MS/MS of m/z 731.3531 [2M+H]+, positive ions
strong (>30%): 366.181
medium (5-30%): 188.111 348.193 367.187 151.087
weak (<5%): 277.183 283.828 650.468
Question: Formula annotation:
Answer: C21H23N3O3
Question: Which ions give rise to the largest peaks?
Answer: 366.181 C21H24N3O3+, 151.087 C8H11N2O+
Question: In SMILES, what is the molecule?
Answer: Cc1ccc2c(n1)OCCN2C(=O)C1(C)CCCN1C(=O)c1ccccc1
Question: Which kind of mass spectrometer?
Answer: Bruker timsTOF Pro 2
Question: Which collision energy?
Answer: 20/40/60 eV combined
Question: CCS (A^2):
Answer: 248.7
